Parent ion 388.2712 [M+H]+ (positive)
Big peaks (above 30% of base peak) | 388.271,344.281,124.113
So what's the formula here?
C21H33N5O2
Fragment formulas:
344.281 C20H34N5+, 124.113 C8H14N+
Canonical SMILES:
CN1C2CCC1CC(N1CCN(c3cc(C(C)(C)C)nc(C(=O)O)n3)CC1)C2
Library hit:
4-tert-butyl-6-(4-{8-methyl-8-azabicyclo[3.2.1]octan-3-yl}piperazin-1-yl)pyrimidine-2-carboxylic acid
Instrument:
Bruker timsTOF Pro 2
Which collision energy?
20 eV
Collision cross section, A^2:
196.6
